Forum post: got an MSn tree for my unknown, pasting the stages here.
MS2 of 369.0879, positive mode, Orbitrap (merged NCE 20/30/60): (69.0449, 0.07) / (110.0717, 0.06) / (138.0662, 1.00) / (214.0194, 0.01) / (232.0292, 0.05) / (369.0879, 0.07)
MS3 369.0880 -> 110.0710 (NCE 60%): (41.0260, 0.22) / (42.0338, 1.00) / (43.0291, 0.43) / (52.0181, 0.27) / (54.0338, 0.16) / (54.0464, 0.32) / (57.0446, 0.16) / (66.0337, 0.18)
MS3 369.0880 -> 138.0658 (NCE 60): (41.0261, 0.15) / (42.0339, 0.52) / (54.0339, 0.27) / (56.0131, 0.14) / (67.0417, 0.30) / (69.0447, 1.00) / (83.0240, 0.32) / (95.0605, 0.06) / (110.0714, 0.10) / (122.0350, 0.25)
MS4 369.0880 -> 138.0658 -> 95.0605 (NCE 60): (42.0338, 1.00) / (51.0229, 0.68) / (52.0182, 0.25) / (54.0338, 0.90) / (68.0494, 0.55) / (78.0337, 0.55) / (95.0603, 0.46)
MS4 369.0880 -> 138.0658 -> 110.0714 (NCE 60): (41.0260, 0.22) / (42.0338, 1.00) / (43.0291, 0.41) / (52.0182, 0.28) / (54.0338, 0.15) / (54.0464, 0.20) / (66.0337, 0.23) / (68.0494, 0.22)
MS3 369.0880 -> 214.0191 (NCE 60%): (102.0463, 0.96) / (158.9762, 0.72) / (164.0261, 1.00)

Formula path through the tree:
C16H19Cl2N4O2+ -(C11H11Cl2NO2)-> C5H8N3+
C16H19Cl2N4O2+ -(C10H11Cl2NO)-> C6H8N3O+ -(CHNO)-> C5H7N2+
C16H19Cl2N4O2+ -(C10H11Cl2NO)-> C6H8N3O+ -(CO)-> C5H8N3+
C16H19Cl2N4O2+ -(C6H9N3O2)-> C10H10Cl2N+
Q: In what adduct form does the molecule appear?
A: [M+H]+
Q: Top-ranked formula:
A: C16H18Cl2N4O2
Q: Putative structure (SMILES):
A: Cc1cc(NC(=O)N2CCOC(c3ccc(Cl)c(Cl)c3)C2)n(C)n1
Q: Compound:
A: 2-(3,4-dichlorophenyl)-N-(1,3-dimethyl-1H-pyrazol-5-yl)morpholine-4-carboxamide
